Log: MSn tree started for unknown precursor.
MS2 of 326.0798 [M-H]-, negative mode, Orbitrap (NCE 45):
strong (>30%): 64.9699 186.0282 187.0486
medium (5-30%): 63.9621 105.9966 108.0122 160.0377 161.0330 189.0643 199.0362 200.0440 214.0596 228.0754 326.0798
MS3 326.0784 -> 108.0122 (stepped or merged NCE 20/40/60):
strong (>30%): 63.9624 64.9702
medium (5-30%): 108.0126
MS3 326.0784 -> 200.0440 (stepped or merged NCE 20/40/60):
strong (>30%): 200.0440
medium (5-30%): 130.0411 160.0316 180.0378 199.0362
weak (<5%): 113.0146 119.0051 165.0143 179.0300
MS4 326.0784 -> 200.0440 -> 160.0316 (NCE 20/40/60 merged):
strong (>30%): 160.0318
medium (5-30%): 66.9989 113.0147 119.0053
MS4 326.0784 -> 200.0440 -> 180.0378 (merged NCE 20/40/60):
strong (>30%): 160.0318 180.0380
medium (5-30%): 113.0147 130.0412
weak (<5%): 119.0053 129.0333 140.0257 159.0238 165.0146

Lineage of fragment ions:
C11H15F3N3O3S- -(C9H9F3N2O)-> C2H6NO2S-
{"formula": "C11H16F3N3O3S", "smiles": "CCNS(=O)(=O)c1ccc(C(F)(F)F)nc1NCCOC"}
